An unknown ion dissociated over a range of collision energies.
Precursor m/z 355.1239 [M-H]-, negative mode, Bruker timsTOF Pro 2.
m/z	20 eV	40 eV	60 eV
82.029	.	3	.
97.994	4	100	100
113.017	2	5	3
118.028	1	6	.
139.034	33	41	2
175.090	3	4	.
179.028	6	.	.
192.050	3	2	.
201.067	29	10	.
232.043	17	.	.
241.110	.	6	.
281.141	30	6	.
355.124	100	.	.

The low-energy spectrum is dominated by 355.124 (C18H19N4O2S-), the high-energy spectrum by 97.994 (C3H2N2S-).
1. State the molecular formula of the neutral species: C18H20N4O2S
2. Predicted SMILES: C1CC1NC(=O)c1cccc(NC(=O)CSc2nccn2C2CC2)c1
